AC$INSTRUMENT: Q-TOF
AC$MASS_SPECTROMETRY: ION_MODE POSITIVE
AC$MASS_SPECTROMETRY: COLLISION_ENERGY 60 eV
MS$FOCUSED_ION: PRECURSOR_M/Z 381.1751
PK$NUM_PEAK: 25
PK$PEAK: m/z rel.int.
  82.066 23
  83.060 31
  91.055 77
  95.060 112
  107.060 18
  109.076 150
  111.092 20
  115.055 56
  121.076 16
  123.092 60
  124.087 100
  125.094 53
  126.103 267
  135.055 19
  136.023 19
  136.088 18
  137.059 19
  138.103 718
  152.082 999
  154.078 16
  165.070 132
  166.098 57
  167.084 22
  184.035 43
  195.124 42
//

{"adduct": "[M+H]+", "formula": "C21H24N4OS", "smiles": "Cc1nn(C)c(C)c1NC(=O)CN1CCc2sccc2C1c1ccccc1", "name": "2-{4-phenyl-4H,5H,6H,7H-thieno[3,2-c]pyridin-5-yl}-N-(1,3,5-trimethyl-1H-pyrazol-4-yl)acetamide"}
